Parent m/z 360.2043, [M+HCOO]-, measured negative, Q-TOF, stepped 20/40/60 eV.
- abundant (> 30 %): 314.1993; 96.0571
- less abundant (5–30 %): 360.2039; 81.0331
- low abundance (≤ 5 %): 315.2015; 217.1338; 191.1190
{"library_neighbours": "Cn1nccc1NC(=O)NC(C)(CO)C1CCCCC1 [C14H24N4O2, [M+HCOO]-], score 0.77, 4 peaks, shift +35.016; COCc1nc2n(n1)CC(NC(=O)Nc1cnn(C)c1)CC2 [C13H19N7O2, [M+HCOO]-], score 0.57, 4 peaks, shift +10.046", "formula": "C17H25N5O", "fragments": "314.1993 C17H24N5O-, 191.1190 C11H15N2O-, 96.0571 C4H6N3-", "groups": "urea, benzene ring", "smiles": "c1c(C)cccc1C(C)(C)NC(=O)NCCn1cnnc1CC"}
